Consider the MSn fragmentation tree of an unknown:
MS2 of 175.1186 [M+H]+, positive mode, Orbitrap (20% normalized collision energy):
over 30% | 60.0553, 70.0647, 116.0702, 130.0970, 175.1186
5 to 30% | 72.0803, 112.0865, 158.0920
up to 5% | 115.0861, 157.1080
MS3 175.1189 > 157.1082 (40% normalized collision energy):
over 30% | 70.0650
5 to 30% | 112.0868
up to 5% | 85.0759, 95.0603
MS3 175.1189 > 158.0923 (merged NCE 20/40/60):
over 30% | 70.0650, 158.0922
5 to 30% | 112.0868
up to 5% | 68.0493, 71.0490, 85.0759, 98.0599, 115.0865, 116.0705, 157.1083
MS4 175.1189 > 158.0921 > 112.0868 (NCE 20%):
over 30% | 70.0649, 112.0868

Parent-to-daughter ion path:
C6H15N4O2+ -(H2O)-> C6H13N4O+
C6H15N4O2+ -(H3N)-> C6H12N3O2+ -(CH2O2)-> C5H10N3+
- Formula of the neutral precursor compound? C6H14N4O2
- Name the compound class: Organic acids and derivatives > Carboxylic acids and derivatives > Amino acids, peptides, and analogues
- Any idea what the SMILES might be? NC(N)=NCCCC(N)C(=O)O
- Which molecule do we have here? Arginine
- Anyone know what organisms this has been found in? Caenorhabditis elegans, Streptomyces clavuligerus and others
